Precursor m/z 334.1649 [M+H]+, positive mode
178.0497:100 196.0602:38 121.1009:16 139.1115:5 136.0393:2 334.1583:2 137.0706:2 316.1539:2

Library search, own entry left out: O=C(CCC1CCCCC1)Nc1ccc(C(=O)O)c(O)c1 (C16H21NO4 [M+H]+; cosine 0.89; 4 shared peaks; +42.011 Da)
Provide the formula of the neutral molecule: C18H23NO5
Functional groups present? carboxylic acid; ester; amide; benzene ring
Any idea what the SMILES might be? CC(=O)Oc1ccc(NC(=O)CCC2CCCCC2)c(C(=O)O)c1
Which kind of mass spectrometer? Orbitrap ID-X
Which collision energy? 15% (normalized)
